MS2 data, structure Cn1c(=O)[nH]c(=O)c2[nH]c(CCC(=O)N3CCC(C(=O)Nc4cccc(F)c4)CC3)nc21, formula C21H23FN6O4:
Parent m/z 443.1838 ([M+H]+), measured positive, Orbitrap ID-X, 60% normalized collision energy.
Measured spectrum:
179.0566 100 C7H7N4O2+
112.0758 38 C6H10NO+
84.0809 33 C5H10N+
221.0674 28 C9H9N4O3+
56.0496 7 C3H6N+
193.0723 6 C8H9N4O2+
94.0652 6 C6H8N+
150.0664 6
